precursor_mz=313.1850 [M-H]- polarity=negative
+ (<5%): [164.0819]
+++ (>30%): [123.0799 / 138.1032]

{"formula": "C15H24F2N4O", "precursor_ion": "C15H23F2N4O-", "fragments": "138.1032 C7H12N3-", "name": "1-[2-(3,3-difluorocyclopentyl)ethyl]-3-[1-methyl-3-(propan-2-yl)-1H-pyrazol-4-yl]urea", "smiles": "C1(CCNC(=O)Nc2cn(C)nc2C(C)C)CCC(F)(F)C1", "instrument": "Bruker timsTOF Pro 2", "collision_energy": "40 eV", "ccs": "180.6"}
